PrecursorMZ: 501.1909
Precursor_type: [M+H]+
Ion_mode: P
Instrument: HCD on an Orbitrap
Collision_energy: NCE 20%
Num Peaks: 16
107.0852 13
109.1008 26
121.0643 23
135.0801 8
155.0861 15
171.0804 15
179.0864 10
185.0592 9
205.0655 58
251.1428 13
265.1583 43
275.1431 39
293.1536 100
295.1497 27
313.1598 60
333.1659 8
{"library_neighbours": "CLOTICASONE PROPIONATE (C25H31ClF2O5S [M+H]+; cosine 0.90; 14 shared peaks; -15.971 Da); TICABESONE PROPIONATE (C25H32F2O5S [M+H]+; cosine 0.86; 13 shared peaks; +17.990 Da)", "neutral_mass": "500.1844", "candidate_formulas": "C26H25ClN8O (-0.7 ppm), C16H22F6N10O2 (+1.0 ppm), C25H31F3O5S (-1.6 ppm), C25H37ClO4S2 (+2.9 ppm), C23H26ClFN8O2 (-3.0 ppm); 189 CHNOPSFCl formulas within 5 ppm", "formula": "C25H31F3O5S", "name": "Fluticasone propionate", "smiles": "CCC(=O)OC1(C(=O)SCF)C(C)CC2C3CC(F)C4=CC(=O)C=CC4(C)C3(F)C(O)CC21C"}
